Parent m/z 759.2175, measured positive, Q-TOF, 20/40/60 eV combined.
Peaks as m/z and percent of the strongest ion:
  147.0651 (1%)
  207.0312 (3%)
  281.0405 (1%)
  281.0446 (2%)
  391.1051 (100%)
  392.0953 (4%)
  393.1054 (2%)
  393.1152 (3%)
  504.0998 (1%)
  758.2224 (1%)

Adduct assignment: [2M+Na]+. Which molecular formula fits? C18H16F4N2O2.
